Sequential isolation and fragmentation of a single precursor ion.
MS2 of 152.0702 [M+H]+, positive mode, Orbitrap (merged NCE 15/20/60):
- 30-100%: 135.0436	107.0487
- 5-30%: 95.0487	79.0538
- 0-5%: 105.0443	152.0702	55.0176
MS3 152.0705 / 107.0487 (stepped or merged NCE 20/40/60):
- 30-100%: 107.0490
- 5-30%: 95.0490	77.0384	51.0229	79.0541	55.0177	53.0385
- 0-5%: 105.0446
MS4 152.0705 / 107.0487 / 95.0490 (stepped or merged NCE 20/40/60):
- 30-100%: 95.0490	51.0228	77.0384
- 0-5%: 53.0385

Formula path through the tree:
C8H10NO2+, minus CH3NO gives C7H7O+, minus C gives C6H7O+
Predicted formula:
C8H9NO2
What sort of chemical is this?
Benzoic acids and derivatives
Top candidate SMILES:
NCc1ccc(C(=O)O)cc1
What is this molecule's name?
4-(Aminomethyl)benzoic acid
